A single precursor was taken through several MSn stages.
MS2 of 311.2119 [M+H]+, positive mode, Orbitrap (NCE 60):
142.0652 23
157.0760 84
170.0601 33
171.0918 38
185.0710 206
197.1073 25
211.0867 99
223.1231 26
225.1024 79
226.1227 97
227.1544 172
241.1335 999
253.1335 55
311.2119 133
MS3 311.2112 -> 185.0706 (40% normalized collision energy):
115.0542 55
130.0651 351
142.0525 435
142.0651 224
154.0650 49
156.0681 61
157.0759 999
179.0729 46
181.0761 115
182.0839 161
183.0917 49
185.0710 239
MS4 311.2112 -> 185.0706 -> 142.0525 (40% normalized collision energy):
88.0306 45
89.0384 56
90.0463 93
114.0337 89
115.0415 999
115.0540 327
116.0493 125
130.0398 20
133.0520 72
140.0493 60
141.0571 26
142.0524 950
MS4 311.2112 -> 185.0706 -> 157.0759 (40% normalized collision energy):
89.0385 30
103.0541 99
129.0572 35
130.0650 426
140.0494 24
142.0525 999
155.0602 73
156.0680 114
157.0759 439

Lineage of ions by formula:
C20H27N2O+ -(C9H18)-> C11H9N2O+ -(C2H3O)-> C9H6N2+
C20H27N2O+ -(C9H18)-> C11H9N2O+ -(CO)-> C10H9N2+
{"formula": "C20H26N2O", "smiles": "C1c2nc3ccccc3c(NCCCCC)c2C(=O)CC1(C)C", "name": "3,3-dimethyl-9-(pentylamino)-3,4-dihydro-1(2H)-acridinone"}
